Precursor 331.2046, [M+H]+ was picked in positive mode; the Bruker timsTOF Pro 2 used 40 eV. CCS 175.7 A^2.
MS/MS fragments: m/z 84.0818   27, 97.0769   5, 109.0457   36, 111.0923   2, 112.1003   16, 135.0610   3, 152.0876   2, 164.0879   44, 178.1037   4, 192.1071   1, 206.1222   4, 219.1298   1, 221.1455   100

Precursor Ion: C17H24FN6+
Diagnostic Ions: 109.0457 = fluorobenzyl
Formula: C17H23FN6
Rdbe: 9
Groups: tertiary amine, benzene ring, piperazine, aryl fluoride
Smiles: CC(c1nnnn1C1CC1)N1CCN(Cc2cccc(F)c2)CC1
Name: 1-[1-(1-cyclopropyl-1H-1,2,3,4-tetrazol-5-yl)ethyl]-4-[(3-fluorophenyl)methyl]piperazine
